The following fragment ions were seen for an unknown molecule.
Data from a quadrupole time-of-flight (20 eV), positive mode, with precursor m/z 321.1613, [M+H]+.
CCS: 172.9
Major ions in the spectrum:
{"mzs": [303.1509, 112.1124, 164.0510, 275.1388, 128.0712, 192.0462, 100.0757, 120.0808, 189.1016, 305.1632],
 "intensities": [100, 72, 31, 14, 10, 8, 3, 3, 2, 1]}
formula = C17H21FN2O3
smiles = CC(C)(O)CN(C(=O)CC1C(=O)Nc2c(F)cccc21)C1CC1
name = N-cyclopropyl-2-(7-fluoro-2-oxo-2,3-dihydro-1H-indol-3-yl)-N-(2-hydroxy-2-methylpropyl)acetamide
